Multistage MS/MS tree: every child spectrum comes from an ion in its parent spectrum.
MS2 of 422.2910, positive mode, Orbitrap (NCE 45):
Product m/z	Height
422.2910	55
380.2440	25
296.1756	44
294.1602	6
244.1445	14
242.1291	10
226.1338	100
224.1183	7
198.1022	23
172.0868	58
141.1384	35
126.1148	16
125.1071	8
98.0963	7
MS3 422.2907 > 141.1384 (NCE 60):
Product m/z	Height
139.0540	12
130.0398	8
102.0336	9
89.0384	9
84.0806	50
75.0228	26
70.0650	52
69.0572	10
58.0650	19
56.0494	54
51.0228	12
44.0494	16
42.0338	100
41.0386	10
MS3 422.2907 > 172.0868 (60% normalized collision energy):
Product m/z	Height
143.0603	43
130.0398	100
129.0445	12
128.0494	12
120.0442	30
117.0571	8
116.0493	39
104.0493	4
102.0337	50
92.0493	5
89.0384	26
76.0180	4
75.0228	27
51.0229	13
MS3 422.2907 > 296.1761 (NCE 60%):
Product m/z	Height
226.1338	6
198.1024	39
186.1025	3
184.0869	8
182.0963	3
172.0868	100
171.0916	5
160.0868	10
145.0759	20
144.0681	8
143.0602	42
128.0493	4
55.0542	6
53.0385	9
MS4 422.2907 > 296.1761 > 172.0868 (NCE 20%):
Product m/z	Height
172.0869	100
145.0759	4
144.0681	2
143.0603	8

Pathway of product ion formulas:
C25H36N5O+ -(C17H19N3O)-> C8H17N2+
C25H36N5O+ -(C15H26N2O)-> C10H10N3+
C25H36N5O+ -(C7H14N2)-> C18H22N3O+ -(C8H12O)-> C10H10N3+
Which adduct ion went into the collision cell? [M+H]+. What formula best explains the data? C25H35N5O. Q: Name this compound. 1-methyl-4-[4-({4-[4-(propan-2-yl)piperazin-1-yl]but-2-yn-1-yl}oxy)piperidin-1-yl]phthalazine. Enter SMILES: Cc1nnc(N2CCC(OCC#CCN3CCN(C(C)C)CC3)CC2)c2ccccc12.
